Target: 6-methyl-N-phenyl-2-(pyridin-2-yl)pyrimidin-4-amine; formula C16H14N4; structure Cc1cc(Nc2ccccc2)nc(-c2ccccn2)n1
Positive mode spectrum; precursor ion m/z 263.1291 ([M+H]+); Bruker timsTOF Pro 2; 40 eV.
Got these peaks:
msms <- data.frame(mz = c(263.1297, 181.0766, 170.0720, 159.0922, 145.0765, 142.0657, 118.0658, 117.0578, 105.0454, 91.0550, 78.0358, 77.0395),
  intensity = c(0.753, 0.034, 0.025, 0.250, 0.030, 1.000, 0.330, 0.035, 0.492, 0.122, 0.085, 0.240),
  ann = c("C16H15N4+", NA, "C10H8N3+", NA, NA, NA, NA, NA, NA, NA, "C5H4N+", "C6H5+"))
